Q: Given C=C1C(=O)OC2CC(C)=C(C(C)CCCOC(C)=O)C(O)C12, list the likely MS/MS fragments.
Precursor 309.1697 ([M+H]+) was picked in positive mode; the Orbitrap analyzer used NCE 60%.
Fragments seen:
+++ (30-100%): 91.0539, 105.0696, 117.0697, 121.0646, 128.0618, 129.0696, 142.0775, 143.0854
